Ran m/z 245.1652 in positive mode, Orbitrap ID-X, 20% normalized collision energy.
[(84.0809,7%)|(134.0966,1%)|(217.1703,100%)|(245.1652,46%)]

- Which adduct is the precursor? [M+H]+
- How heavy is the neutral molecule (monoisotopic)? 244.1576
- Which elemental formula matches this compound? C15H20N2O
- Proposed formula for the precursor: C15H21N2O+
- NP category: Alkaloids; Lysine alkaloids
- Compound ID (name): Verruculotoxin
- Proposed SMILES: O=C1NC(Cc2ccccc2)CN2CCCCC12
